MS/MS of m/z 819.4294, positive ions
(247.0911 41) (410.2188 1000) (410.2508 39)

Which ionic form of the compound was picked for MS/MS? [2M+H]+. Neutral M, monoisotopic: 409.2114. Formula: C22H27N5O3. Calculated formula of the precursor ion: C44H55N10O6+. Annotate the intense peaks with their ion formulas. 410.2188 C22H28N5O3+. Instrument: Bruker timsTOF Pro 2. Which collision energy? 60 eV.
